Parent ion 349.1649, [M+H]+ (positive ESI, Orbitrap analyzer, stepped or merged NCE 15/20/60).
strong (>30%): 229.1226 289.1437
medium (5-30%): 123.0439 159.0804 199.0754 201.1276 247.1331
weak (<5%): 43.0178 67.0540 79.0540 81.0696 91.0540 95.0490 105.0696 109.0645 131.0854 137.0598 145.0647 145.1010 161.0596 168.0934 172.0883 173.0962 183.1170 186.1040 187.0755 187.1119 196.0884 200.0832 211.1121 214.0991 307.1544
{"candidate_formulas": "C19H24O6 (+1.0 ppm), C16H25FO7 (-2.3 ppm), C13H25FN6S2 (+2.9 ppm); 34 CHNOPSFCl formulas within 5 ppm", "formula": "C19H24O6", "precursor_ion": "C19H25O6+", "neutral_losses": "C2H4O2 (acetic acid) to 289.1437", "smiles": "CC(=O)OC1CCC(C)C2(C)C(OC(C)=O)c3c(C)coc3C(=O)C12"}
